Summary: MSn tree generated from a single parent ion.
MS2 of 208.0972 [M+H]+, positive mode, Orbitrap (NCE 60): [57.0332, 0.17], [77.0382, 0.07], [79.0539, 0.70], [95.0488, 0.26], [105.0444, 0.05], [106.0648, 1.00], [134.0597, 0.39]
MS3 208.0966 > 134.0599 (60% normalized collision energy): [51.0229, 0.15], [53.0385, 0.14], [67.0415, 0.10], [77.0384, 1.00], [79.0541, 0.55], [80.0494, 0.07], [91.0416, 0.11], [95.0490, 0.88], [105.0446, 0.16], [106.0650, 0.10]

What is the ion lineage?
C11H14NO3+ -(C3H6O2)-> C8H8NO+
{"formula": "C11H13NO3", "smiles": "CCC(=O)Nc1ccc(C)cc1C(=O)O"}
